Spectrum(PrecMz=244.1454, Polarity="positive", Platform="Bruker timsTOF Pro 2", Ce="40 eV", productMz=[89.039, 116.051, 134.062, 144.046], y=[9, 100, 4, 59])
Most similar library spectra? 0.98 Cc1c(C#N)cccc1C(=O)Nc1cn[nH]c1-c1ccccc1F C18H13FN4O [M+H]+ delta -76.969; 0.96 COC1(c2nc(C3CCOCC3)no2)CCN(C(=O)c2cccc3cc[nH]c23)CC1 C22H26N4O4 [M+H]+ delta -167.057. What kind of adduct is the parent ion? [M+H]+. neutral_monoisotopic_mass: 243.1372. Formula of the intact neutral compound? C14H17N3O. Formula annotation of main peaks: 144.046 C9H6NO+; 116.051 C8H6N+. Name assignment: 7-[(3R)-3-methylpiperazine-1-carbonyl]-1H-indole. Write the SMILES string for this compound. CC1CN(C(=O)c2cccc3cc[nH]c23)CCN1.
